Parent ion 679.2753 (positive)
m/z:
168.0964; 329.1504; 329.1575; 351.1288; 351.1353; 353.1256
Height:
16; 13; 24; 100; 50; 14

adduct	[2M+Na]+
formula	C18H20N2O4
precursor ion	C36H40N4NaO8+
instrument	Bruker timsTOF Pro 2
collision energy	60 eV
ccs	260.6
